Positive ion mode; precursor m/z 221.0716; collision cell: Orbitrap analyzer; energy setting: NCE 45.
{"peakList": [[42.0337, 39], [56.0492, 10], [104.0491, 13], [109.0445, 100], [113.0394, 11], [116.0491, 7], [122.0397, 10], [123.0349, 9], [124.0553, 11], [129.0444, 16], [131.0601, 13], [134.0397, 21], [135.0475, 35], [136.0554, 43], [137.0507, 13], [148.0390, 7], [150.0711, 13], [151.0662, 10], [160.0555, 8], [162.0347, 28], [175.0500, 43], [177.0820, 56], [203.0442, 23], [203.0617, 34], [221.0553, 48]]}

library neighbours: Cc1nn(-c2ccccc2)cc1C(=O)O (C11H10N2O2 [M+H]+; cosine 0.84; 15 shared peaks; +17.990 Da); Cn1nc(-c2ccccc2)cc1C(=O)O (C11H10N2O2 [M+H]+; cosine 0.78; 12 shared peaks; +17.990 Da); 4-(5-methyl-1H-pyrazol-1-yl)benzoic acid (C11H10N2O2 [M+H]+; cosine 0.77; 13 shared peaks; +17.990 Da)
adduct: [M+H]+
formula: C11H9FN2O2
precursor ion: C11H10FN2O2+
neutral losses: H2O (water) to 203.0617, CO2 (carbon dioxide) to 177.0820
smiles: c1cc(F)ccc1-n1cc(C(=O)O)c(C)n1
